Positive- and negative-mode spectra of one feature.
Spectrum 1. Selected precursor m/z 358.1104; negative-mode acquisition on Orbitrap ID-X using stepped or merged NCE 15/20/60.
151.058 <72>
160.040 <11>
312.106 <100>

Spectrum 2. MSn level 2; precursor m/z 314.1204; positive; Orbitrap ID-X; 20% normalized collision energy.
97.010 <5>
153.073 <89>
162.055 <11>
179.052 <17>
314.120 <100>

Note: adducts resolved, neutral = 313.1122 from 358.1104 as [M+HCOO]-, 313.1131 from 314.1204 as [M+H]+.
1. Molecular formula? C18H19NO2S
2. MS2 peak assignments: from the [M+HCOO]- precursor, 312.106 C18H18NO2S-; 160.040 C9H6NO2-; 151.058 C9H11S-
3. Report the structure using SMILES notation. CC(=O)c1cccc(NC(=O)c2csc3c2CCC(C)C3)c1
